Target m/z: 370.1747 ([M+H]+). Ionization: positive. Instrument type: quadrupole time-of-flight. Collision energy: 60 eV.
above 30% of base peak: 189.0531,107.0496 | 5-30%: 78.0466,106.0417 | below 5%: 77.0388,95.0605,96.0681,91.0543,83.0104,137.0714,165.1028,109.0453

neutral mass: 369.1664
formula: C18H22F3N3O2
smiles: Cn1ccnc1C1OCCCC1NCc1ccc(OCC(F)(F)F)cc1
